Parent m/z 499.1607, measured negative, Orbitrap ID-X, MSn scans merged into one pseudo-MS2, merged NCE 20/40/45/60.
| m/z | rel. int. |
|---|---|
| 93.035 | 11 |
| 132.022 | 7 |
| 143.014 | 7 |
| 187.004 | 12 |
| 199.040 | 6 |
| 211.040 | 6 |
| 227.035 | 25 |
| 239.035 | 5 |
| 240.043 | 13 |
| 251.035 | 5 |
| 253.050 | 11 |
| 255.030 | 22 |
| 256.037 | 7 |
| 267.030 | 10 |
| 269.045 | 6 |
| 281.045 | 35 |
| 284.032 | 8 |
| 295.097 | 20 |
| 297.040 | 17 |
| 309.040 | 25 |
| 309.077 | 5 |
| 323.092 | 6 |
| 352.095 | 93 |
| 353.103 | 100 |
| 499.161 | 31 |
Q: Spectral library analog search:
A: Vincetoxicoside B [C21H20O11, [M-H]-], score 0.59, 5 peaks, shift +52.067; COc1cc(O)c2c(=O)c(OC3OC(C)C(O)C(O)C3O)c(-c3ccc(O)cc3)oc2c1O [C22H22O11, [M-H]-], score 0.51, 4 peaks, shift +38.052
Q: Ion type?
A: [M-H]-
Q: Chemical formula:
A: C26H28O10
Q: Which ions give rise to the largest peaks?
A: 353.103 C20H17O6-, 352.095 C20H16O6-, 309.040 C17H9O6-, 281.045 C16H9O5-, 255.030 C14H7O5-
Q: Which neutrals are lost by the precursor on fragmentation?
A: C6H10O4 (an anhydro-deoxyhexose) to 353.103
Q: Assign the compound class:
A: Phenylpropanoids and polyketides > Flavonoids
Q: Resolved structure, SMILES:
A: CC(C)=CCc1c(O)cc(O)c2c(=O)c(OC3OC(C)C(O)C(O)C3O)c(-c3ccc(O)cc3)oc12
Q: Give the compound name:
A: Baohuoside II
Q: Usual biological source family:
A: Berberidaceae
